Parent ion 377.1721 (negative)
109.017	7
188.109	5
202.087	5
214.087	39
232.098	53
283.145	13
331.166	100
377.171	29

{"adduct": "[M+HCOO]-", "neutral_mass": "332.1736", "candidate_formulas": "C18H24N2O4 (+0.9 ppm), C11H24N8O2S (-1.2 ppm), C15H28ClF3O2 (+2.7 ppm), C11H21FN8O3 (+5.5 ppm); 35 CHNOPSFCl formulas within 10 ppm", "formula": "C18H24N2O4", "precursor_ion": "C19H25N2O6-", "fragments": "331.166 C18H23N2O4-; 283.145 C17H19N2O2-; 214.087 C13H12NO2-", "smiles": "CC(c1ccccc1)N1CC(C(=O)N2CC(O)CC2CO)CC1=O", "instrument": "Bruker timsTOF Pro 2", "collision_energy": "stepped 20/40/60 eV", "ccs": "189.2"}
